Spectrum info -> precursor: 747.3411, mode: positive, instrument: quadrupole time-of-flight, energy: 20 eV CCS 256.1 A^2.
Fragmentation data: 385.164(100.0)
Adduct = [2M+Na]+
Formula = C18H23FN4O3
Precursor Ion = C36H46F2N8NaO6+
